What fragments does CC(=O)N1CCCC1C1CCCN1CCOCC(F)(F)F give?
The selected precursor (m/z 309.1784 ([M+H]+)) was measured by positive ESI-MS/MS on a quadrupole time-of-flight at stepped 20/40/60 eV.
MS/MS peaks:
over 30%	309.179, 156.064
5 to 30%	124.113, 127.037, 70.065
up to 5%	96.081, 95.086, 79.054, 196.095, 154.123
Collision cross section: 162.6
